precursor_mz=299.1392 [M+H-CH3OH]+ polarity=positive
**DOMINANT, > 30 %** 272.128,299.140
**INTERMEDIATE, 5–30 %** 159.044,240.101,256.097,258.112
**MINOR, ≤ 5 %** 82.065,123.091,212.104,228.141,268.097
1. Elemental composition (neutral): C18H22N2O4
2. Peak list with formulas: 272.128 C16H18NO3+; 258.112 C15H16NO3+; 256.097 C15H14NO3+; 240.101 C15H14NO2+; 159.044 C10H7O2+
3. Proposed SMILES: CNC(=O)C1(COC)CCCN1C(=O)c1cc2cccc(C)c2o1
4. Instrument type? Bruker timsTOF Pro 2
5. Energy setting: 20 eV
6. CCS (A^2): 169.3
